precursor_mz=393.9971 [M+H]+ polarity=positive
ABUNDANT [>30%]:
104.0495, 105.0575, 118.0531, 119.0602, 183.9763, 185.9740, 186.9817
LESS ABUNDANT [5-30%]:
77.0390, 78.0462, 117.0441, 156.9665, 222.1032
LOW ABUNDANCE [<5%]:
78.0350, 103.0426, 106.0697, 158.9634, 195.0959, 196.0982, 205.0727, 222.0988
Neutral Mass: 392.9895
Formula: C14H12BrN5O2S
Fragments: 183.9763 C7H7BrN+; 105.0575 C7H7N+; 104.0495 C7H6N+; 78.0462 C6H6+; 77.0390 C6H5+
Groups: aniline nitrogen, sulfonamide, benzene ring, aryl bromide
Smiles: Cc1cc(NS(=O)(=O)c2cccc(-n3cnnn3)c2)ccc1Br
Instrument: Bruker timsTOF Pro 2
Collision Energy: 40 eV
Ccs: 173.9
